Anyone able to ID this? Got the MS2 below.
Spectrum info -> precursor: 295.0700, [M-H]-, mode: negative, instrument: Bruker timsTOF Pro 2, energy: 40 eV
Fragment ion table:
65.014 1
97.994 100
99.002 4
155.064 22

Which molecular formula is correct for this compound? C12H16N4OS2
Inferred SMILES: CC(C)(C)c1cnc(NC(=O)NCc2nccs2)s1
